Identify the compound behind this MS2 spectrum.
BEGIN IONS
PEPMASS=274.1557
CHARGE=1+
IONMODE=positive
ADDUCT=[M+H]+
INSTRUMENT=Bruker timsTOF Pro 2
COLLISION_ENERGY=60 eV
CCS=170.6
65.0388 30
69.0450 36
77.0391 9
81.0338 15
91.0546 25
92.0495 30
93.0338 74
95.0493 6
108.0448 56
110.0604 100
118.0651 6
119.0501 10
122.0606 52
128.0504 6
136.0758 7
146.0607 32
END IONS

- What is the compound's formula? C15H19N3O2
- Identify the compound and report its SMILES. CC(C)Oc1ccc(NC(=O)CCn2cccn2)cc1
